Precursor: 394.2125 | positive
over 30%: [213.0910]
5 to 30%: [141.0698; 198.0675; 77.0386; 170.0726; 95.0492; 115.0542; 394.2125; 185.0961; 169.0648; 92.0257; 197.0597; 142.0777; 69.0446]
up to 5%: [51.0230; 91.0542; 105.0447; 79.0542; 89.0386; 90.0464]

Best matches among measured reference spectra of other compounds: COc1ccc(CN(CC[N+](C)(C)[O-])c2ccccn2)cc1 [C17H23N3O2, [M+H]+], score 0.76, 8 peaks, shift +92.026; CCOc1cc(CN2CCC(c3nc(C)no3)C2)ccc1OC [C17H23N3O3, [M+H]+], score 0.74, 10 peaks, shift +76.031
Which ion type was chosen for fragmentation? [M+H]+
Candidate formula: C23H27N3O3
Fragment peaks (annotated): 213.0910 C14H13O2+, 198.0675 C13H10O2+, 141.0698 C11H9+
Any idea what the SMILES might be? COc1ccccc1Oc1ccc(CNC2CC(Cn3ccnc3)CC2O)cc1
Instrument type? Orbitrap ID-X, MSn scans merged into one pseudo-MS2
CE: NCE 20/40/45/60 merged
